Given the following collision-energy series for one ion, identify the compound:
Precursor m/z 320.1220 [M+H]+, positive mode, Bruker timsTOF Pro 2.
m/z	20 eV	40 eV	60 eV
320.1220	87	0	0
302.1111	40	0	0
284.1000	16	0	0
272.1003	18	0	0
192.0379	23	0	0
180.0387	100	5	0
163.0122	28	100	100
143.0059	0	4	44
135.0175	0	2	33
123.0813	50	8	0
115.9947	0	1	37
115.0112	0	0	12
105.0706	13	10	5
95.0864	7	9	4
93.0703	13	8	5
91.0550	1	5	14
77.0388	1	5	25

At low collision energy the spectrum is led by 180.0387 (C5H5F3N3O+); at high energy, 163.0122 (C5H2F3N2O+) takes over.
Q: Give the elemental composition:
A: C13H16F3N3O3
Q: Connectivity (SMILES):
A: O=C(NC1CC(O)C12CCOCC2)c1nc[nH]c1C(F)(F)F
Q: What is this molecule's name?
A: N-[(1R,3R)-3-hydroxy-7-oxaspiro[3.5]nonan-1-yl]-5-(trifluoromethyl)-1H-imidazole-4-carboxamide
